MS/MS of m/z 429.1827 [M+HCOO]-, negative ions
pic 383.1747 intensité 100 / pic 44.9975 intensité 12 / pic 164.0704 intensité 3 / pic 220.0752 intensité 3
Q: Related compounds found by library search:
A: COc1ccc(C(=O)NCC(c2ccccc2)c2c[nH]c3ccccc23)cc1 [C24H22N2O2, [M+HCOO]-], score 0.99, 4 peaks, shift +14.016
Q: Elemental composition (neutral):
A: C25H24N2O2
Q: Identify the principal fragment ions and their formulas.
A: 383.1747 C25H23N2O2-
Q: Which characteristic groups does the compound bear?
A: amide, benzene ring, indole
Q: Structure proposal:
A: N(CC(c1ccccc1)c1c[nH]c2ccccc12)C(=O)c1ccc(OCC)cc1
Q: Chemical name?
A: 4-ethoxy-N-[2-(1H-indol-3-yl)-2-phenylethyl]benzamide
Q: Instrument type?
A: Orbitrap ID-X
Q: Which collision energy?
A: 20% (normalized)
